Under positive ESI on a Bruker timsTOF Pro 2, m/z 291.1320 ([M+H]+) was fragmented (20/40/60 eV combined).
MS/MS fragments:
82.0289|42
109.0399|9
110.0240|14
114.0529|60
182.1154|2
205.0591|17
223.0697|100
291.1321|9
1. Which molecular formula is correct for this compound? C13H17F3N2O2
2. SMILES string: O=C(Cc1ccon1)N(CCC(F)(F)F)C1CCCC1
